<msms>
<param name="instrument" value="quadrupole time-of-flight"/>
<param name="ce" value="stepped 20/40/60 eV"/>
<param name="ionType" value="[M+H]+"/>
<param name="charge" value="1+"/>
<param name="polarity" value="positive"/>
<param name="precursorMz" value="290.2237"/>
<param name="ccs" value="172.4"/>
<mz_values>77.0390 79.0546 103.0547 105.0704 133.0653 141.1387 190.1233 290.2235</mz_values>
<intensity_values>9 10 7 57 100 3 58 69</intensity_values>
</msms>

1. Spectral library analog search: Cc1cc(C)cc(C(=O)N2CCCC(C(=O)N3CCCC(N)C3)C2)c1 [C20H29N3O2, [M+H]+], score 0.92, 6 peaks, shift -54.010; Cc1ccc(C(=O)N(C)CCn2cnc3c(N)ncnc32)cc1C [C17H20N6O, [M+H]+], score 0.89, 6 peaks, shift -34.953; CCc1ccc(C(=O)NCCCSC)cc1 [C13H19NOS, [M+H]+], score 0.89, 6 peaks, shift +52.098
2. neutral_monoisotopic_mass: 289.2154
3. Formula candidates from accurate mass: C14H28FN3O2 (-0.5 ppm), C15H32NO2P (-2.2 ppm), C17H27N3O (+3.5 ppm); 6 CHNOPSFCl formulas within 10 ppm
4. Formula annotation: C17H27N3O
5. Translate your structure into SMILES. Cc1cccc(C(=O)NCCCN2CCN(C)CC2)c1C
